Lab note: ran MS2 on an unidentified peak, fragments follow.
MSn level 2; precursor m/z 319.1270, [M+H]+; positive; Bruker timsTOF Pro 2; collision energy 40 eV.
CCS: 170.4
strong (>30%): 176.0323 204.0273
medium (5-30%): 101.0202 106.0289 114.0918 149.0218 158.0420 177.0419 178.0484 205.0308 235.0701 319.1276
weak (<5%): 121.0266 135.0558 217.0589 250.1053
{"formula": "C14H17F3N2O3", "smiles": "CN(CC1CCCO1)C(=O)c1ccnc(OCC(F)(F)F)c1", "name": "N-methyl-N-[(oxolan-2-yl)methyl]-2-(2,2,2-trifluoroethoxy)pyridine-4-carboxamide"}
